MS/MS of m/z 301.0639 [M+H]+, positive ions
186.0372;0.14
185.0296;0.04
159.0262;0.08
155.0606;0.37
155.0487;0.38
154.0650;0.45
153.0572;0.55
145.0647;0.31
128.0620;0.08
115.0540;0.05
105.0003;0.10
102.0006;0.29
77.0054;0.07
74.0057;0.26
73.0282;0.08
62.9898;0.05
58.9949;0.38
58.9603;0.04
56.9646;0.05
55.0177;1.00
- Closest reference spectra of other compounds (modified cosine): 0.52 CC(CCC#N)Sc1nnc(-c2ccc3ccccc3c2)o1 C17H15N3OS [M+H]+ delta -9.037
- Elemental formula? C15H12N2O3S
- Peak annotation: 128.0620 C10H8+; 105.0003 C3H5O2S+; 73.0282 C3H5O2+; 58.9949 C2H3S+; 55.0177 C3H3O+
- Proposed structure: O=C(O)CCSc1nnc(-c2ccc3ccccc3c2)o1
- Instrument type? Orbitrap ID-X
- Collision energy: NCE 60%
